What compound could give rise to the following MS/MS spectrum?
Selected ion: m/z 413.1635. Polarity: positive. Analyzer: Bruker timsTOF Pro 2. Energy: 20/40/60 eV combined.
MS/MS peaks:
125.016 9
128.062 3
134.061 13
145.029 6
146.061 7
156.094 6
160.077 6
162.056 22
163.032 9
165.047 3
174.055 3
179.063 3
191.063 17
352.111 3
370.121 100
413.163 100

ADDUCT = [M+H]+
PRECURSOR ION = C23H26ClN2O3+
FORMULA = C23H25ClN2O3
SMILES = CN1CC(C(=O)NCC2(c3cccc(Cl)c3)CCOCC2)c2ccccc2C1=O
